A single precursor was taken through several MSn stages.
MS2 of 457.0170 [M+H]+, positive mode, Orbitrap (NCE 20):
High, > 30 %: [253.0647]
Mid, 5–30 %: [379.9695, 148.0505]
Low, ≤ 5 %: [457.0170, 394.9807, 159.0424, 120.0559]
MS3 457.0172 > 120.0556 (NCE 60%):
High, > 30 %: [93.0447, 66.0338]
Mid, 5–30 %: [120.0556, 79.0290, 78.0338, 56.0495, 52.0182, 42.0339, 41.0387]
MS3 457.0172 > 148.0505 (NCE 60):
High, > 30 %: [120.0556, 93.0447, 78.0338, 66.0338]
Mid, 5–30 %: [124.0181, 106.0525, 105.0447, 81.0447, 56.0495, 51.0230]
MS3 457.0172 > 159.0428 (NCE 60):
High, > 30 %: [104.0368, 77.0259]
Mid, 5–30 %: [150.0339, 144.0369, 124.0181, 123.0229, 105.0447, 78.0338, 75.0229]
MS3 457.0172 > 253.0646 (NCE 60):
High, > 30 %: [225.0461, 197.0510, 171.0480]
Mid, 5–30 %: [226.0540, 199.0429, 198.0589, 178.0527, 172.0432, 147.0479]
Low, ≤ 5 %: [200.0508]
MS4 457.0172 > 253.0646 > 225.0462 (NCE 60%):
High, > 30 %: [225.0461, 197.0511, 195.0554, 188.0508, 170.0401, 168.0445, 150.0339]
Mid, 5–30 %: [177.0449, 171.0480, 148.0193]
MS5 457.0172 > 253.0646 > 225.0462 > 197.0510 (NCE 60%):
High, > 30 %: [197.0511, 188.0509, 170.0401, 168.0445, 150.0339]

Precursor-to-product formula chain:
C16H15FIN4O3+ -(C9H9FINO2)-> C7H6N3O+
C16H15FIN4O3+ -(C8H10FINO2)-> C8H5N3O+
C16H15FIN4O3+ -(C2H7INO2)-> C14H8FN3O+ -(CH2N)-> C13H6FN2O+ -(CO)-> C12H6FN2+
formula	C16H14FIN4O3
smiles	O=C(NOCCO)c1ccc2cncn2c1Nc1ccc(I)cc1F
